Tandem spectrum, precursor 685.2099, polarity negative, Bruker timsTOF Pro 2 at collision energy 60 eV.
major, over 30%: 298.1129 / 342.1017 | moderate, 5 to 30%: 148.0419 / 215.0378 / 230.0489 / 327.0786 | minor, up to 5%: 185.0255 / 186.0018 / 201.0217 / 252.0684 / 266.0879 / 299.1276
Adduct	[2M-H]-
Neutral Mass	343.1090
Formula	C15H21NO6S
Rdbe	6
Smiles	COc1cc(S(=O)(=O)N2CCC(C(=O)O)CC2)c(OC)cc1C
